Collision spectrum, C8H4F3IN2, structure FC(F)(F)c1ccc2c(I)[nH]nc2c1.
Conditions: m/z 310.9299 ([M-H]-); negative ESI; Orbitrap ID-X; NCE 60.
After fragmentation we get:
(183.016,32)
(163.010,6)
(126.904,100)
(115.029,5)
